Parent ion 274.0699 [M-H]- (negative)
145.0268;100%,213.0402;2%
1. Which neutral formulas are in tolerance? C8H18ClNO7 (0.0 ppm), C12H12F3NO3 (+0.9 ppm), C9H13F4NO4 (-3.3 ppm); 31 CHNOPSFCl formulas within 10 ppm
2. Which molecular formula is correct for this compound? C12H12F3NO3
3. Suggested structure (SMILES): c1cc(C(=O)N(C)C(C)C(=O)O)ccc1C(F)(F)F
4. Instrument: Bruker timsTOF Pro 2
5. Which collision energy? 40 eV
6. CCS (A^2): 159.8
